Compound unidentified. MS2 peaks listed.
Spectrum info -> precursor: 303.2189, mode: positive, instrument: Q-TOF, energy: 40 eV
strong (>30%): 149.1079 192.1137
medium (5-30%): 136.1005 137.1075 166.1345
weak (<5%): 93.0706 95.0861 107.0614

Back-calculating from [M+H]+, 303.2189 - 1.0073 yields a neutral mass of 302.2116 Da.
Formula: C17H26N4O, +3.2 ppm, RDBE 7 (one of 9 candidates at 10 ppm).
Main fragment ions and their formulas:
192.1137 C10H14N3O+, loss of C7H13N
166.1345 C9H16N3+, loss of C8H11NO
149.1079 C9H13N2+, loss of C8H14N2O
137.1075 C8H13N2+, loss of C9H14N2O
136.1005 C8H12N2+, loss of C9H15N2O
107.0614 C6H7N2+, loss of C11H20N2O
95.0861 C7H11+, loss of C10H16N4O
These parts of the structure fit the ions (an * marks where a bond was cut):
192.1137 *C(=O)NCCc1cn2c(n1)CCCC2
166.1345 *NCCc1cn2c(n1)CCCC2
149.1079 *CCc1cn2c(n1)CCCC2
137.1075 *Cc1cn2c(n1)CCCC2
ID: O=C(NCCc1cn2c(n1)CCCC2)NC(C1CC1)C1CC1  FORMULA: C17H26N4O
